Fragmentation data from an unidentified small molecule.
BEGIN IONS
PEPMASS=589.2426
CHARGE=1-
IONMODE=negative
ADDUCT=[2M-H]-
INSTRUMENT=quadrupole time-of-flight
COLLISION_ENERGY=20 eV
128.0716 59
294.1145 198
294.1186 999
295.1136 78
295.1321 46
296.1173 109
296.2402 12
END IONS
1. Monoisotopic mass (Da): 295.1242
2. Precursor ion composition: C30H41N2O6S2-
3. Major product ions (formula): 294.1186 C15H20NO3S-; 128.0716 C6H10NO2-
4. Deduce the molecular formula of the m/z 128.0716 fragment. C6H10NO2-
5. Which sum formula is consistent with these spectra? C15H21NO3S
6. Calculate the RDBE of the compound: 6
7. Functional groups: carboxylic acid, amide, piperidine, thiophene
8. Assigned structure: Cc1ccc(CCCC(=O)N2CCCCC2C(=O)O)s1
